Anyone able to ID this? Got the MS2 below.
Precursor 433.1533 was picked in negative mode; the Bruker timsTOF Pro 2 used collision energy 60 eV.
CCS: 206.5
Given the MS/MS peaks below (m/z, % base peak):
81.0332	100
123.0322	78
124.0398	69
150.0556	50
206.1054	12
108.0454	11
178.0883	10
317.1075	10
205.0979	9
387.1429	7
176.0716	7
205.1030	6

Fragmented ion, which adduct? [M+HCOO]-. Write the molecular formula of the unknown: C21H25ClN2O3. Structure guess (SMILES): Cc1occc1C(=O)NC1CCN(C(=O)C(C)(C)c2ccc(Cl)cc2)CC1.
